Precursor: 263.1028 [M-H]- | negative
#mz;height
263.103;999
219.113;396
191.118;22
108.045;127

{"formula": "C13H16N2O4", "rdbe": "7", "smiles": "OC(=O)C1CCN(C(=O)c2ccn(C)c(=O)c2)CC1", "instrument": "Orbitrap ID-X", "collision_energy": "NCE 20%"}
